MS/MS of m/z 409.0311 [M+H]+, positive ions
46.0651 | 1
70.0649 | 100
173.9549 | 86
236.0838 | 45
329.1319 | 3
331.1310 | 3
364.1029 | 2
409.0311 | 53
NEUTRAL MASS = 408.0240
FORMULA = C18H18BrClN2O2
FRAGMENTS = 236.0838 C13H15ClNO+, 173.9549 C5H5BrNO+, 70.0649 C4H8N+
DIAGNOSTIC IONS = 70.0649 = pyrrolinium (proline/pyrrolidine immonium)
SMILES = O=C(CCc1cccc(Cl)c1)N1CCC(Oc2ccncc2Br)C1
INSTRUMENT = Orbitrap ID-X
COLLISION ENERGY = NCE 15
